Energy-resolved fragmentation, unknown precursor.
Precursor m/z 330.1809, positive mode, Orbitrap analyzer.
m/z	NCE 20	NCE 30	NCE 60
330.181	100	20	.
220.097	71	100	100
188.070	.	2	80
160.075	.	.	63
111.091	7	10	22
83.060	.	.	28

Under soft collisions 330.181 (C18H24N3O3+) leads; under hard collisions 220.097 (C12H14NO3+) leads.
Adduct	[M+H]+
Formula	C18H23N3O3
Smiles	CCn1cc(C2C(C(=O)OC)=C(C)NC3=C2C(=O)CCC3)c(C)n1
